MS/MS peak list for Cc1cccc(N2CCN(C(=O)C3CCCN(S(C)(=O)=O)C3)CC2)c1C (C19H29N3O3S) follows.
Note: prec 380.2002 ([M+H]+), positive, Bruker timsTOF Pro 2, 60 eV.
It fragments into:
strong (>30%): 84.0809 148.1127
medium (5-30%): 83.0731 108.0118 132.0809 133.0890 162.0590 191.1549
CCS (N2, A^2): 186.9
